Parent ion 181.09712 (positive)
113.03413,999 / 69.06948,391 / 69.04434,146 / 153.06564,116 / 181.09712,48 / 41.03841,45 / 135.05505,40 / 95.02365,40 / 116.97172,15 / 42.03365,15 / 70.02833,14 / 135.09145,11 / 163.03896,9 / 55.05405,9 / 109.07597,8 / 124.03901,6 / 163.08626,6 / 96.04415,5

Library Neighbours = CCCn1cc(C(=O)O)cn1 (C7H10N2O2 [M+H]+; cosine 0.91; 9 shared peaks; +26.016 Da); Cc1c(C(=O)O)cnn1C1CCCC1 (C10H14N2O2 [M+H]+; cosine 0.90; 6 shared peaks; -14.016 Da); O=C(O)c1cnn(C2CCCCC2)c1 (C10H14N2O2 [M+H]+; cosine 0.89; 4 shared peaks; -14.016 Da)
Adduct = [M+H]+
Formula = C9H12N2O2
Precursor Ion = C9H13N2O2+
Fragments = 153.06564 C7H9N2O2+; 113.03413 C4H5N2O2+; 69.06948 C5H9+; 69.04434 C3H5N2+; 41.03841 C3H5+
Groups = carboxylic acid; pyrazole
Smiles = C1CCCC1n1cc(C(=O)O)cn1
Instrument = Orbitrap ID-X
Collision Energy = NCE 30
